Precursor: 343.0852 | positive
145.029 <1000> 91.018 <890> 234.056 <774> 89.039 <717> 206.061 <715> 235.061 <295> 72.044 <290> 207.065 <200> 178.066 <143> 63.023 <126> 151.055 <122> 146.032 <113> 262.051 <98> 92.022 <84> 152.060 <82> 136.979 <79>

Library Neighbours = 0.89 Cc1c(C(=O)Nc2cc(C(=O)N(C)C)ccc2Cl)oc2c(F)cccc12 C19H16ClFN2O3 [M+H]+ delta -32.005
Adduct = [M+H]+
Candidate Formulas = C18H15ClN2O3 (+2.3 ppm), C21H11FN2O2 (-7.4 ppm), C12H14N4O8 (-9.5 ppm); 103 CHNOPSFCl formulas within 10 ppm
Formula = C18H15ClN2O3
Fragments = 234.056 C15H8NO2+, 206.061 C14H8NO+, 145.029 C9H5O2+, 89.039 C7H5+, 72.044 C3H6NO+
Smiles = CN(C)C(=O)c1ccc(Cl)c(NC(=O)c2cc3ccccc3o2)c1
Instrument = Bruker timsTOF Pro 2
Collision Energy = 60 eV
Ccs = 184.4
